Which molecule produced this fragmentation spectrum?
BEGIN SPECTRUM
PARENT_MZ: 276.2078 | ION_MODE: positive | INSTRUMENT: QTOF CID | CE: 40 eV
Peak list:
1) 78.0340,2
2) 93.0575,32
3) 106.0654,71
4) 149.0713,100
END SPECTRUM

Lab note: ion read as [M+H]+, so M = 276.2078 - 1.0073 = 275.2005 Da.
Mass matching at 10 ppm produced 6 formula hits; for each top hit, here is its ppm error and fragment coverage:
C16H25N3O +2.8 ppm, 100%
C14H30NO2P -3.2 ppm, 49%
C9H22FN9 +8.4 ppm, 64%
Going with C16H25N3O here - most fragments fit it, +2.8 ppm off, RDBE 6.
Interpreting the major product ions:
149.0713 C8H9N2O+, loss of C8H17N
106.0654 C7H8N+, loss of C9H18N2O
93.0575 C6H7N+, loss of C10H19N2O
Structural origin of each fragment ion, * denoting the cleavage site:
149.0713 *C(=O)NCCc1cccnc1
106.0654 *CCc1cccnc1
93.0575 *Cc1cccnc1
Identification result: 3-(cyclobutylmethyl)-3-(propan-2-yl)-1-[2-(pyridin-3-yl)ethyl]urea (C16H25N3O) with SMILES CC(C)N(CC1CCC1)C(=O)NCCc1cccnc1.
